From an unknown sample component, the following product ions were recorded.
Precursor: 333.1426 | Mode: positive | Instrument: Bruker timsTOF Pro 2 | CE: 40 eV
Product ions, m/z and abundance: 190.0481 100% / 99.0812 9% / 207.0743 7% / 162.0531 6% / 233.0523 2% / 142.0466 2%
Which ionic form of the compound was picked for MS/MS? [M+H]+
Exact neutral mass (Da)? 332.1348
Neutral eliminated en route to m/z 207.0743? C7H10O2
Write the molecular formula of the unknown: C15H19F3N2O3
Detected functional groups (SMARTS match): amide; pyridine; trifluoromethyl
SMILES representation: O(CC(F)(F)F)c1ccc(CNC(=O)C2CCCOC2C)cn1
